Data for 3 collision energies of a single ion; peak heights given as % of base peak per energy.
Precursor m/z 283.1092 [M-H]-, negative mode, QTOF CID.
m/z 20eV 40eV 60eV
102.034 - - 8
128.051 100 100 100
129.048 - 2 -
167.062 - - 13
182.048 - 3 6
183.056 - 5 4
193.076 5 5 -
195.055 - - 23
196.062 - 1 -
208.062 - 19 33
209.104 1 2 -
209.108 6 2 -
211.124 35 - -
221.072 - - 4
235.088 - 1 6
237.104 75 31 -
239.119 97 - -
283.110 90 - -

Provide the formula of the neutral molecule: C16H16N2O3
Candidate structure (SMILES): O=C(O)C1CCCCN1C(=O)c1cccc2ccncc12
Title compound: 1-(isoquinoline-8-carbonyl)piperidine-2-carboxylic acid
